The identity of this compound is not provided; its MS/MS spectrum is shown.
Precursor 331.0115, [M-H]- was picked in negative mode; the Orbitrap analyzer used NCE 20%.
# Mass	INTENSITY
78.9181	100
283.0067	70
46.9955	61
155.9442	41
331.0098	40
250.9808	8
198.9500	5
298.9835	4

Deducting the [M-H]- adduct from the precursor gives 331.0115 + 1.0073 = 332.0188 Da.
Elemental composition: C12H17BrN2O2S, -1.9 ppm, RDBE 5.
Which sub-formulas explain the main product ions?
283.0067 C11H12BrN2O2-, loss of methanethiol (CH4S)
250.9808 C10H8BrN2O-, loss of C2H8OS
155.9442 C5H3BrN-, loss of C7H13NO2S
78.9181 Br-, loss of C12H16N2O2S; bromide
46.9955 CH3S-, loss of C11H13BrN2O2
Each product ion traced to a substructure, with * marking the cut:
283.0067 *CCC(CNC(=O)c1cncc(Br)c1)OC
250.9808 *CCC(*)CNC(=O)c1cncc(Br)c1
155.9442 *c1cncc(Br)c1
Our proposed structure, COC(CCSC)CNC(=O)c1cncc(Br)c1, matches the formula C12H17BrN2O2S.
